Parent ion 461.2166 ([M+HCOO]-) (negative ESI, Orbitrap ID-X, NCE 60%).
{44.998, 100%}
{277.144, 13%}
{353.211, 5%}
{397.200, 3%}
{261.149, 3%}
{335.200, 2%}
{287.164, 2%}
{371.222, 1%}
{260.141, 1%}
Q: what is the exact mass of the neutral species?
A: 416.2199
Q: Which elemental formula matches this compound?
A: C24H32O6
Q: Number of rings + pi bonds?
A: 9
Q: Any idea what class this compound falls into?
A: Lipids and lipid-like molecules / Steroids and steroid derivatives
Q: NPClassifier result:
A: Terpenoids > Steroids > Bufadienolides
Q: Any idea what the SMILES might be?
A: CC12CCC(O)CC1CCC1C2C(=O)C(O)C2(C)C(c3ccc(=O)oc3)CCC12O
Q: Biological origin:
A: Bufo gargarizans, Bufo bufo
